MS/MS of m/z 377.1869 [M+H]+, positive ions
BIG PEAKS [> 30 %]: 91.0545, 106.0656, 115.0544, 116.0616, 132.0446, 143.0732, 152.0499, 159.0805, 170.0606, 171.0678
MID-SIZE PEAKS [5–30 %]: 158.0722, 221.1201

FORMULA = C23H24N2O3
GROUPS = amide; lactam; benzene ring; furan
SMILES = Cc1ccc2c(CC(=O)Nc3cccc(CN4CCCC4=O)c3)coc2c1C
NAME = 2-(6,7-dimethyl-1-benzofuran-3-yl)-N-{3-[(2-oxopyrrolidin-1-yl)methyl]phenyl}acetamide
INSTRUMENT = Bruker timsTOF Pro 2
COLLISION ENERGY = 60 eV
CCS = 195.2
